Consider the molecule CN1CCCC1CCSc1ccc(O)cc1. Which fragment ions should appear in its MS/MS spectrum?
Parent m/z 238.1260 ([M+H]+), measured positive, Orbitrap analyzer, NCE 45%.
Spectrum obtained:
+++ (above 30% of base peak)	58.0648 [C3H8N+]	84.0803 [C5H10N+]	112.1116 [C7H14N+]
++ (5-30%)	44.0493 [C2H6N+]	70.0648 [C4H8N+]	81.0695 [C6H9+]	139.0208 [C7H7OS+]	238.1262 [C13H20NOS+]
